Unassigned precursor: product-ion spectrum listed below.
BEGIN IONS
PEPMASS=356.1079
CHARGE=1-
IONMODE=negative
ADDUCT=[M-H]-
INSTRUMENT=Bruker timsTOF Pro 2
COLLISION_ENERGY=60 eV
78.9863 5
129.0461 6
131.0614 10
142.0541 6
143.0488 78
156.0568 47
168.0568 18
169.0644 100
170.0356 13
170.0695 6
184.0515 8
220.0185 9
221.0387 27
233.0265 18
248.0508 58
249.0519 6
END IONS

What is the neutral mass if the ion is [M-H]-? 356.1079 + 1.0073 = 357.1152 Da.
Exam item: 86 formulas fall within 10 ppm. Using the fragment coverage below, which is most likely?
C18H19N3O3S +1.3 ppm, 100%
C15H20FN3O4S -1.9 ppm, 100%
C16H24NO4PS -3.3 ppm, 100%
Tie-break: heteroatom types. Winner C18H19N3O3S (+1.3 ppm, RDBE 11); runner-up C15H20FN3O4S needs more element kinds.
Fragment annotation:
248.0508 C11H10N3O2S-, loss of C7H8O
221.0387 C10H9N2O2S-, loss of C8H9NO
220.0185 C9H6N3O2S-, loss of C9H12O
184.0515 C10H6N3O-, loss of C8H12O2S
168.0568 C10H6N3-, loss of C8H12O3S
156.0568 C9H6N3-, loss of C9H12O3S
131.0614 C8H7N2-, loss of C10H11NO3S
129.0461 C8H5N2-, loss of C10H13NO3S
78.9863 CH3O2S-, loss of C17H15N3O
Taken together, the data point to CS(=O)(=O)c1ccc2ncnc(NC(CO)Cc3ccccc3)c2c1 (C18H19N3O3S).
